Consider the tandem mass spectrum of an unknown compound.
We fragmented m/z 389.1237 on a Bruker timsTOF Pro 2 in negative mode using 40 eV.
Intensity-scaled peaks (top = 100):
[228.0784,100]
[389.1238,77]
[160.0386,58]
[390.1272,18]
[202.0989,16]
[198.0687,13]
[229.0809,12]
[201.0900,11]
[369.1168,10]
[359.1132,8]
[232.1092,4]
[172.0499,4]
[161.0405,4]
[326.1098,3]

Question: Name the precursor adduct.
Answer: [M-H]-
Question: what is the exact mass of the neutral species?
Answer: 390.1304
Question: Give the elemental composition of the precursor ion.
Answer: C19H16F3N4O2-
Question: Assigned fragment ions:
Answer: 369.1168 C19H15F2N4O2-, 359.1132 C18H14F3N4O-, 326.1098 C18H14F2N3O-, 232.1092 C12H14N3O2-, 228.0784 C12H10N3O2-, 202.0989 C11H12N3O-, 160.0386 C7H5F3N-
Question: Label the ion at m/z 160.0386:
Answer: C7H5F3N-
Question: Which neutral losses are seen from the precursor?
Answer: FH (hydrogen fluoride) to 369.1168; CH2O (formaldehyde) to 359.1132
Question: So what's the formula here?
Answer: C19H17F3N4O2
Question: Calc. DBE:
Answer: 12
Question: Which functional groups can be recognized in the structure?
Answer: amide; benzene ring; pyridine; imidazole; trifluoromethyl
Question: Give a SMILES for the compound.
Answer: Cc1ncc(C(F)(F)F)cc1C(=O)Nc1ccc2[nH]c(C3CCCO3)nc2c1
Question: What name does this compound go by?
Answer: 2-methyl-N-[2-(oxolan-2-yl)-1H-1,3-benzodiazol-5-yl]-5-(trifluoromethyl)pyridine-3-carboxamide
